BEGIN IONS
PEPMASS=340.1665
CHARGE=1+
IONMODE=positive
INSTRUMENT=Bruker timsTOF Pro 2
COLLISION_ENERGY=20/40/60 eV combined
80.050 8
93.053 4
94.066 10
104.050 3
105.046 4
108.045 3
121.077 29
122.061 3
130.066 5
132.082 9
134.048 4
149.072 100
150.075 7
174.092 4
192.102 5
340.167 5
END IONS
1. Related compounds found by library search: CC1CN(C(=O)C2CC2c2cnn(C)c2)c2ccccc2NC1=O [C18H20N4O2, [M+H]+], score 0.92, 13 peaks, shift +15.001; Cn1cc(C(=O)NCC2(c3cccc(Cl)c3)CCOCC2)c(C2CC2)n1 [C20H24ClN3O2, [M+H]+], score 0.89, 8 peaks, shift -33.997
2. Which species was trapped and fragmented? [M+H]+
3. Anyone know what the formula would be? C19H21N3O3
4. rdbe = 11
5. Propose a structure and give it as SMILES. Cn1cc(C2CC2C(=O)N2CCC(CC(=O)O)c3ccccc32)cn1
